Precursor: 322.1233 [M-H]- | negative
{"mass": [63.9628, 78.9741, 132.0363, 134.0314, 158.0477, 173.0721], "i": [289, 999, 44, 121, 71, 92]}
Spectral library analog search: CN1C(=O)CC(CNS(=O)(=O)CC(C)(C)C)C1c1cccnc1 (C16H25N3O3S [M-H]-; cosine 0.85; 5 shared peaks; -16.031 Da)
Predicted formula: C15H21N3O3S
Precursor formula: C15H20N3O3S-
Please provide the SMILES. CN1C(=O)CC(CNS(=O)(=O)CC2CC2)C1c1ccncc1
Identify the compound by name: 1-cyclopropyl-N-{[(2R,3S)-1-methyl-5-oxo-2-(pyridin-4-yl)pyrrolidin-3-yl]methyl}methanesulfonamide
Instrument: Bruker timsTOF Pro 2
Which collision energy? 60 eV
Collision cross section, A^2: 177.2
